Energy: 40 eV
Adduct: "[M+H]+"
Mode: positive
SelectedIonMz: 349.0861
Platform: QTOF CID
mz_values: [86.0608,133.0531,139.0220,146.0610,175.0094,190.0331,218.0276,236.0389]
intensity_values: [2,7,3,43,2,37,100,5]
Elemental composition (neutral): C16H16N2O5S. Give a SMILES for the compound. c1(OC)ccc(-c2nc(C(=O)N3CCOCC3C(=O)O)cs2)cc1. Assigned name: 4-[2-(4-methoxyphenyl)-1,3-thiazole-4-carbonyl]morpholine-3-carboxylic acid.
